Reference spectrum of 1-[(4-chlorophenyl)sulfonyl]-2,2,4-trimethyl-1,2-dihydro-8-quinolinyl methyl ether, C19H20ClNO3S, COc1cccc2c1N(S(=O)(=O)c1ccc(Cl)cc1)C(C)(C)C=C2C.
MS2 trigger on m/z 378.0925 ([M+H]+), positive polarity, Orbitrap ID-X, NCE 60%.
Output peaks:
[145.089 2 [C10H11N+]; 156.081 3 [C11H10N+]; 171.080 15 [C12H11O+]; 173.084 33; 184.034 3; 188.107 100 [C12H14NO+]]
